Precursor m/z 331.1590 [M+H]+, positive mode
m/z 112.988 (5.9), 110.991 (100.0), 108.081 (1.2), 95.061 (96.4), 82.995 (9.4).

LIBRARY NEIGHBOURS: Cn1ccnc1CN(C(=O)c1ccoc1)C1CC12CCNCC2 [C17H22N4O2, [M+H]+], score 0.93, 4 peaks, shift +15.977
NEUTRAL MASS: 330.1514
CANDIDATE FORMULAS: C17H22N4OS (+0.9 ppm), C14H29ClFO3P (-2.9 ppm), C16H26O5S (+4.9 ppm), C18H23N2O2P (+6.1 ppm), C17H27FOS2 (+9.0 ppm); 45 CHNOPSFCl formulas within 10 ppm
FORMULA: C17H22N4OS
FRAGMENTS: 110.991 C5H3OS+, 95.061 C5H7N2+, 82.995 C4H3S+
RDBE: 9
GROUPS: amide, secondary amine, piperidine, thiophene, imidazole
SMILES: C(=O)(c1cccs1)N(Cc1nccn1C)C1CC12CCNCC2
NAME: N-{6-azaspiro[2.5]octan-1-yl}-N-[(1-methyl-1H-imidazol-2-yl)methyl]thiophene-2-carboxamide
INSTRUMENT: Bruker timsTOF Pro 2
COLLISION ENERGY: 60 eV
CCS: 176.2
